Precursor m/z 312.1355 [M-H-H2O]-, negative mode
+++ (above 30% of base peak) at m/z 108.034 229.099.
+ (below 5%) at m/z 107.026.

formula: C17H21N3O4
precursor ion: C17H18N3O3-
smiles: c1cc(NC(=O)c2cc(C(C)(C)C)nn2C)cc(OC)c1C(=O)O
name: 4-(3-tert-butyl-1-methyl-1H-pyrazole-5-amido)-2-methoxybenzoic acid
instrument: Bruker timsTOF Pro 2
collision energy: stepped 20/40/60 eV
ccs: 185.3
